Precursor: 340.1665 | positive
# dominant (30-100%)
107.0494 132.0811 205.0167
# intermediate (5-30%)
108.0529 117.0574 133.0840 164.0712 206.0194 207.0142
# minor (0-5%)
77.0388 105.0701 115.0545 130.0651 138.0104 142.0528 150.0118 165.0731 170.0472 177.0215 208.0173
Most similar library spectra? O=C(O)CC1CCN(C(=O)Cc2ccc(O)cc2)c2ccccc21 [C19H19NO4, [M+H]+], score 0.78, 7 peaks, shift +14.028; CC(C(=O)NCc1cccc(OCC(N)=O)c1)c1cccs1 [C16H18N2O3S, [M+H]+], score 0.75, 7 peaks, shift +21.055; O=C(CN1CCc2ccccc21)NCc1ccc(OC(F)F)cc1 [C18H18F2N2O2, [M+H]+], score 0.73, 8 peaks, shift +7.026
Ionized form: [M+H]+
Molecular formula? C19H21N3O3
Peak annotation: 164.0712 C9H10NO2+, 132.0811 C9H10N+, 117.0574 C8H7N+, 107.0494 C7H7O+
Substructures: amide, aniline nitrogen, benzene ring
Structure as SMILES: NC(=O)COc1ccc(CNC(=O)CN2CCc3ccccc32)cc1
Title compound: 2-(4-{[2-(2,3-dihydro-1H-indol-1-yl)acetamido]methyl}phenoxy)acetamide
MS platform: Bruker timsTOF Pro 2
Energy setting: 40 eV
CCS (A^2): 180.9
